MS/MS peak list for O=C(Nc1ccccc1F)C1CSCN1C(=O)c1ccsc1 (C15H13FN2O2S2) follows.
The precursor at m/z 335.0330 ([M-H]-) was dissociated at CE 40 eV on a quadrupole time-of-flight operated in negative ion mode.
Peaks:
over 30%:
110.0413 [C6H5FN-]
5 to 30%:
82.9960 [C4H3S-],84.9755 [C3HOS-],107.9919 [C5H2NS-],118.0301 [C7H4NO-],150.0019 [C7H4NOS-],152.0174 [C7H6NOS-],165.9966 [C7H4NO2S-],176.0175 [C9H6NOS-],177.9976 [C8H4NO2S-],196.0242 [C9H7FNOS-],254.0154 [C13H6N2O2S-]
